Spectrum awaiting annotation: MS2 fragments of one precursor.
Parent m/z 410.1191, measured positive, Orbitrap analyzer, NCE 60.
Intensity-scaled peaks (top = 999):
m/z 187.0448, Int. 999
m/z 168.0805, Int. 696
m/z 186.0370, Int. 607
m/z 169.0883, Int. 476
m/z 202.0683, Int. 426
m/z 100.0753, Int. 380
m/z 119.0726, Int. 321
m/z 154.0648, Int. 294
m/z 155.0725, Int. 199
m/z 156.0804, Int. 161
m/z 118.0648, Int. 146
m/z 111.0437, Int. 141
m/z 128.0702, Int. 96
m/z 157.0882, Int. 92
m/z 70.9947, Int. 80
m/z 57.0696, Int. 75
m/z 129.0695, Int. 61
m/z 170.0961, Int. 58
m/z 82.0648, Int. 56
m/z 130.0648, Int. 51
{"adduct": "[M+H]+", "neutral_mass": "409.1130", "precursor_ion": "C18H24N3O4S2+", "fragments": "168.0805 C12H10N+, 119.0726 C8H9N+, 100.0753 C5H10NO+", "diagnostic_ions": "57.0696 = butyl cation", "formula": "C18H23N3O4S2", "rdbe": "9", "groups": "amide, aniline nitrogen, sulfonamide, benzene ring, thiophene", "smiles": "CC(NC(=O)CCCCC(N)=O)c1ccccc1NS(=O)(=O)c1cccs1"}
